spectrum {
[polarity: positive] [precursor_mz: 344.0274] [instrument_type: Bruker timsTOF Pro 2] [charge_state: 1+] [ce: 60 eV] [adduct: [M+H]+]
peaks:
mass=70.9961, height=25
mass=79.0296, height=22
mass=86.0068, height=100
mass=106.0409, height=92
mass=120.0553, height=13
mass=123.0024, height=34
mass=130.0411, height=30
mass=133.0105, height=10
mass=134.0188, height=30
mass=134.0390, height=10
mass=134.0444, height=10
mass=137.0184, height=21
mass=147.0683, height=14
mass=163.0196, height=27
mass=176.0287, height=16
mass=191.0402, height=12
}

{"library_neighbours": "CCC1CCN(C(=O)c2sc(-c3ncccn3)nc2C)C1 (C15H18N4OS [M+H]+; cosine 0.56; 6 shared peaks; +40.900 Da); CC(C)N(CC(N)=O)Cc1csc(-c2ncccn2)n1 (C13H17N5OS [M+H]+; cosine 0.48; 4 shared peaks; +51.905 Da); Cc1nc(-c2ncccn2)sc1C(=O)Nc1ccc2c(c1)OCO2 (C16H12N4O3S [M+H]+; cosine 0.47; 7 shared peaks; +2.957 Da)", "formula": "C14H9N5O2S2", "precursor_ion": "C14H10N5O2S2+", "fragments": "176.0287 C8H6N3S+, 137.0184 C6H5N2S+, 123.0024 C5H3N2S+, 86.0068 C3H4NS+, 79.0296 C4H3N2+", "smiles": "O=c1oc(-c2cccs2)nn1Cc1csc(-c2ncccn2)n1"}
